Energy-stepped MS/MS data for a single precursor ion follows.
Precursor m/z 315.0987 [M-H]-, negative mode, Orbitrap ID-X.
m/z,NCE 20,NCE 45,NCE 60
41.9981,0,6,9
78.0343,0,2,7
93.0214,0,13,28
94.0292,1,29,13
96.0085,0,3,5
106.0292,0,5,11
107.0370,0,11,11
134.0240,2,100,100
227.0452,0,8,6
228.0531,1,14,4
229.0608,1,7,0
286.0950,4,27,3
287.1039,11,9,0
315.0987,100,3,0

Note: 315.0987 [C16H15N2O5-] is the top peak at low CE, replaced by 134.0240 [C7H4NO2-] once the energy is high.
1. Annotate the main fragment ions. 287.1039 C15H15N2O4-, 286.0950 C15H14N2O4-, 228.0531 C12H8N2O3-, 134.0240 C7H4NO2-, 107.0370 C6H5NO-, 106.0292 C6H4NO-, 94.0292 C5H4NO-, 93.0214 C5H3NO-
2. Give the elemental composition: C16H16N2O5
3. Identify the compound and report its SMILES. COCCOc1cc(C(=O)Nc2ccc3c(c2)OCO3)ccn1
